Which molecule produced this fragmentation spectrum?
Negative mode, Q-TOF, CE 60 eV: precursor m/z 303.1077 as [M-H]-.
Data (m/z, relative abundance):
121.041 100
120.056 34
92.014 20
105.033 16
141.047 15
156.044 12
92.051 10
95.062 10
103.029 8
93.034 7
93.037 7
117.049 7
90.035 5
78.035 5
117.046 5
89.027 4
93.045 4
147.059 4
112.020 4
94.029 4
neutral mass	304.1147
precursor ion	C12H14F3N4O2-
fragments	141.047 C6H6FN2O-; 121.041 C6H5N2O-; 120.056 C6H6N3-; 112.020 C5H3FNO-; 103.029 C6H3N2-; 93.045 C5H5N2-; 92.014 C5H2NO-; 78.035 C5H4N-
formula	C12H15F3N4O2
rdbe	6
groups	amide; pyrrolidine; pyrazole; trifluoromethyl
smiles	N1(C(=O)c2cc(CC)n[nH]2)CC(C(N)=O)C(C(F)(F)F)C1
